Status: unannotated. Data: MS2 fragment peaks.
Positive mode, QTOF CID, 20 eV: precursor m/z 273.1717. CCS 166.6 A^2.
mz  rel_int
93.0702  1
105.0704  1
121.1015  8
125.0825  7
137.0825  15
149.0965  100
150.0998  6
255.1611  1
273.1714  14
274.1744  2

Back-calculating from [M+H]+, 273.1717 - 1.0073 yields a neutral mass of 272.1644 Da.
Candidates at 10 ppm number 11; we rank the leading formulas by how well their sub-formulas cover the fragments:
C12H21FN4O2 -1.6 ppm, 95%
C15H20N4O +2.6 ppm, 95%
C13H25N2O2P -3.5 ppm, 95%
C12H24N4OS -9.8 ppm, 95%
Coverage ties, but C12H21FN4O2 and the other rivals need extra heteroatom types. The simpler C15H20N4O is right (+2.6 ppm; RDBE 8).
Assigned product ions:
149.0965 C10H13O+, loss of C5H8N4
137.0825 C6H9N4+, loss of C9H12O
125.0825 C5H9N4+, loss of C10H12O
121.1015 C9H13+, loss of C6H8N4O
The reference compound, Cc1cc(CO)cc(C)c1CNc1nnc(C)c(C)n1, has the formula C15H20N4O.
Caveat: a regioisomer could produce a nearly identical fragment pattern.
